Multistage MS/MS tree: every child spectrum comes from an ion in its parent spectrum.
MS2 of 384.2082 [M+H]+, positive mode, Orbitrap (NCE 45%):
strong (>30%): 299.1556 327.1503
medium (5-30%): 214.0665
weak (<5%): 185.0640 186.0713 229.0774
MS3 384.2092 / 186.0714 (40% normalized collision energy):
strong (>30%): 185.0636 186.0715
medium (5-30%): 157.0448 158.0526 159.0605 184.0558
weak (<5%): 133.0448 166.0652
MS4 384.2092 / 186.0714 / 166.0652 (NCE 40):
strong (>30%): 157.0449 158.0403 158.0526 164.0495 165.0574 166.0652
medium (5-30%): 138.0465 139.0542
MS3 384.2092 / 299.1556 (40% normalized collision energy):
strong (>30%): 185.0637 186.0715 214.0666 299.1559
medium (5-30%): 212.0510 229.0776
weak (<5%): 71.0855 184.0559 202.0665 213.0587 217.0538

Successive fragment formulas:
C22H27FN3O2+, minus C10H18N2O2 gives C12H9FN+, minus FH gives C12H8N+
C22H27FN3O2+, minus C4H7NO gives C18H20FN2O+
- Which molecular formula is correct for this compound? C22H26FN3O2
- What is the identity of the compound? Losmapimod
- Output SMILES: Cc1c(F)cc(C(=O)NC2CC2)cc1-c1ccc(C(=O)NCC(C)(C)C)cn1
